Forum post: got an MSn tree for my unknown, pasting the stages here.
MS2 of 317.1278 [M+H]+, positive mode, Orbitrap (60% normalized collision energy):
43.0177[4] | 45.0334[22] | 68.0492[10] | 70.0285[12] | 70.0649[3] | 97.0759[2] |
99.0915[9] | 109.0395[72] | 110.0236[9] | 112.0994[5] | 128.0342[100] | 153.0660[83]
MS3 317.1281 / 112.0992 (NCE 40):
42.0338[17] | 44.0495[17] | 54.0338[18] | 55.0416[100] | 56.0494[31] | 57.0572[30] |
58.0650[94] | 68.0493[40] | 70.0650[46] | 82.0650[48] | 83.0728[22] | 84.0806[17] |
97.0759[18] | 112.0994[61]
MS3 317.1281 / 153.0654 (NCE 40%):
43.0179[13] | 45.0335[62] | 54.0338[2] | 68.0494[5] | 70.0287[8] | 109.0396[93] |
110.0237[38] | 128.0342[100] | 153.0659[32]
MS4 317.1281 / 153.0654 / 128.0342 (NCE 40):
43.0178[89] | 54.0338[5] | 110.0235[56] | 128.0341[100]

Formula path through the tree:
C12H21N4O4S+, minus C6H9N2O4S gives C6H12N2+
C12H21N4O4S+, minus C5H12N2O2S gives C7H9N2O2+
Formula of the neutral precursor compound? C12H20N4O4S
Annotated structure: c1c(C(=O)NCCN2CCN(S(C)(=O)=O)CC2)noc1C
